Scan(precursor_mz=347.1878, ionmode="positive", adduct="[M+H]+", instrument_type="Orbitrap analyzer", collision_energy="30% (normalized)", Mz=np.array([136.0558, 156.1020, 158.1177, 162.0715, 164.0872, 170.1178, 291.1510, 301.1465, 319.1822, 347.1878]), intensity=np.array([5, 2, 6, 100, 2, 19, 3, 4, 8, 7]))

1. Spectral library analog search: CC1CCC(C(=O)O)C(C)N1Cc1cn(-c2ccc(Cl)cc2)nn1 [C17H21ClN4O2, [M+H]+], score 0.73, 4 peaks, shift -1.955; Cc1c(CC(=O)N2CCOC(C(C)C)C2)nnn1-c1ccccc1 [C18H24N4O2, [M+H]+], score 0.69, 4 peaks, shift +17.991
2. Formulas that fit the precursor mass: C18H23FN4O2 (+0.1 ppm), C19H27N2O2P (-1.4 ppm), C10H27FN6O4S (+1.9 ppm), C13H24ClFN8 (+2.5 ppm), C11H20F2N10O (+4.5 ppm); 22 CHNOPSFCl formulas within 5 ppm
3. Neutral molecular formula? C18H23FN4O2
4. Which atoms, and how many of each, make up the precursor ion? C18H24FN4O2+
5. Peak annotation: 301.1465 C16H18FN4O+; 170.1178 C9H16NO2+; 158.1177 C8H16NO2+
6. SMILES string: CCOC(=O)C1CCN(Cc2nnn(-c3ccc(F)cc3)c2C)CC1
7. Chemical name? ETHYL 1-{[1-(4-FLUOROPHENYL)-5-METHYL-1H-1,2,3-TRIAZOL-4-YL]METHYL}PIPERIDINE-4-CARBOXYLATE
